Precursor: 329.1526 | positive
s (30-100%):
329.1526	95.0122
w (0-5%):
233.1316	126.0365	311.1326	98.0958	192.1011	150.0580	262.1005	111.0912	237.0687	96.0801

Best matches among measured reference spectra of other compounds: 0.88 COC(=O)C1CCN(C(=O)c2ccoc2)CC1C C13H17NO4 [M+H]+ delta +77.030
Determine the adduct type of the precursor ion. [M+H]+
Determine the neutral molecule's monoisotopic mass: 328.1457
Candidate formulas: C15H24N2O4S (-1.1 ppm), C23H20O2 (-3.1 ppm), C16H25O5P (+4.2 ppm); 24 CHNOPSFCl formulas within 5 ppm
Anyone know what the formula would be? C15H24N2O4S
Groups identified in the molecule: amide; sulfonamide; piperidine; furan
2D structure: C(C)CCS(=O)(=O)NCC1CCN(C(=O)c2ccoc2)CC1
Which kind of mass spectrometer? Orbitrap ID-X
Energy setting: NCE 20
